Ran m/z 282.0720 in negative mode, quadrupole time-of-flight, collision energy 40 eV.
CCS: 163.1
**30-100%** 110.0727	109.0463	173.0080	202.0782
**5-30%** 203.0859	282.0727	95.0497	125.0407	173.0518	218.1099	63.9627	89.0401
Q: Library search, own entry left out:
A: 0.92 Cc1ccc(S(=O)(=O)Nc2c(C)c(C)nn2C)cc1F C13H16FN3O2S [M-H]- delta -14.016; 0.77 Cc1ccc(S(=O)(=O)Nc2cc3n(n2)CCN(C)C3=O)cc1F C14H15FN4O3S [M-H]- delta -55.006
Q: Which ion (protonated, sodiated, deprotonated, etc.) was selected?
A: [M-H]-
Q: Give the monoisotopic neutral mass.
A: 283.0791
Q: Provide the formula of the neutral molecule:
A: C12H14FN3O2S
Q: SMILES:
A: Cc1cc(NS(=O)(=O)c2ccc(C)c(F)c2)n(C)n1
